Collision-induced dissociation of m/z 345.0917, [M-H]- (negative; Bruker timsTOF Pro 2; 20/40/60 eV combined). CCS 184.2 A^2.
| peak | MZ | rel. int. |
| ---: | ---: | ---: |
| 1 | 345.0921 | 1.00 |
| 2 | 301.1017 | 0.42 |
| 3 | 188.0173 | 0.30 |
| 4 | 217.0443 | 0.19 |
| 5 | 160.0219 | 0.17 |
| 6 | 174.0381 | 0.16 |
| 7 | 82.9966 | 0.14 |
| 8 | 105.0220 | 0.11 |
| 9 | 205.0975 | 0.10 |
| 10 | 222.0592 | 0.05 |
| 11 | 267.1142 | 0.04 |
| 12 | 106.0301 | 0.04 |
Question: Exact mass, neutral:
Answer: 346.0987
Question: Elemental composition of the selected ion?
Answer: C17H17N2O4S-
Question: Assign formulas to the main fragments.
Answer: 301.1017 C16H17N2O2S-, 217.0443 C11H9N2OS-, 160.0219 C9H6NS-
Question: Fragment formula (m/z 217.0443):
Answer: C11H9N2OS-
Question: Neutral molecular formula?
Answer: C17H18N2O4S
Question: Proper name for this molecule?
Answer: 6-{[(oxolan-2-yl)methyl][(thiophen-2-yl)methyl]carbamoyl}pyridine-2-carboxylic acid
Question: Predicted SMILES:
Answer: c1ccc(C(=O)O)nc1C(=O)N(Cc1cccs1)CC1CCCO1
